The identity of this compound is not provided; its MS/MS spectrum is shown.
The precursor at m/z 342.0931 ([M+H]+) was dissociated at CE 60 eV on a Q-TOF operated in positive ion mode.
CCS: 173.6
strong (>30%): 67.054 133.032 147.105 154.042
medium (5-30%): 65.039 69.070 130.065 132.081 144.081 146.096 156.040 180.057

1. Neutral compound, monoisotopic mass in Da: 341.0852
2. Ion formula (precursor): C16H21ClNO3S+
3. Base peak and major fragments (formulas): 180.057 C10H11ClN+; 154.042 C8H9ClN+; 147.105 C10H13N+; 146.096 C10H12N+; 133.032 C5H9O2S+; 132.081 C9H10N+; 67.054 C5H7+; 65.039 C5H5+
4. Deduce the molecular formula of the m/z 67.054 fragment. C5H7+
5. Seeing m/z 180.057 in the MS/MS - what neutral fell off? C6H10O3S
6. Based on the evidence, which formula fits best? C16H20ClNO3S
7. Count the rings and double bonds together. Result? 7
8. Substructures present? amide, benzene ring, aryl chloride
9. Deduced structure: Cc1ccc(Cl)c2c1N(C(=O)C1CCS(=O)(=O)CC1)CCC2
10. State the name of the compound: 4-(5-chloro-8-methyl-1,2,3,4-tetrahydroquinoline-1-carbonyl)-1lambda6-thiane-1,1-dione
